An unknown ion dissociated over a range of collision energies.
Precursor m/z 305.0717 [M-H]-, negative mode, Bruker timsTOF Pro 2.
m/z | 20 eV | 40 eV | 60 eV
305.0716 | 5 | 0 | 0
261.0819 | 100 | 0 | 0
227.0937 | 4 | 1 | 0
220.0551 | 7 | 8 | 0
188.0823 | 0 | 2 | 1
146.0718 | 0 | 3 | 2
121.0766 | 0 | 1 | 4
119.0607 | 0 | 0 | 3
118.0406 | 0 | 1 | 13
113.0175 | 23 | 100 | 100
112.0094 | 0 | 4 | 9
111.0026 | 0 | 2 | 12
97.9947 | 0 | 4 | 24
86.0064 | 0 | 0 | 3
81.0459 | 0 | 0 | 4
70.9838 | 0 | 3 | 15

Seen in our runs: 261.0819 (C12H13N4OS-) tops the low-energy scan, 113.0175 (C4H5N2S-) tops the high-energy scan.
Question: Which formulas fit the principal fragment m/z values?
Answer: 261.0819 C12H13N4OS-; 118.0406 C6H4N3-; 113.0175 C4H5N2S-; 111.0026 C4H3N2S-
Question: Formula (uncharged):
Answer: C13H14N4O3S
Question: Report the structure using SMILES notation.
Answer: O=C(O)c1csc(CNC(=O)c2cnn3c2CCCC3)n1
